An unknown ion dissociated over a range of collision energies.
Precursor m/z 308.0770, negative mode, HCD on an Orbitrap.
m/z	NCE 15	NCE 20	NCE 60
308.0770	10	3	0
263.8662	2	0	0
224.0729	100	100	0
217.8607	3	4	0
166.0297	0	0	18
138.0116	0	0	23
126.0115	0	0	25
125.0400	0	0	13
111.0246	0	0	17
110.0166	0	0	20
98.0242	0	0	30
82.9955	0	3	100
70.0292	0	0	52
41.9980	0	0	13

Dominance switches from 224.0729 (C11H11FNO3-) to 82.9955 (C4H3S-) across the collision energy range.
adduct	[M-H]-
fragments	224.0729 C11H11FNO3-, 111.0246 C6H4FO-, 98.0242 C4H4NO2-, 82.9955 C4H3S-, 70.0292 C3H4NO-, 41.9980 CNO-
formula	C15H16FNO3S
smiles	COc1ccc(C(=O)NCC(C)(O)c2cccs2)cc1F
